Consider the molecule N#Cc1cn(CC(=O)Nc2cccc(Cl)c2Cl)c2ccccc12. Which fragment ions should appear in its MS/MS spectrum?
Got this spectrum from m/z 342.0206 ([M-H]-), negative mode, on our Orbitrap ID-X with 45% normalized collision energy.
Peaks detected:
strong (>30%): 141.045 153.045 155.061 181.040
medium (5-30%): 151.990 154.053 159.972 185.951
weak (<5%): 144.045 146.060 197.035 342.019
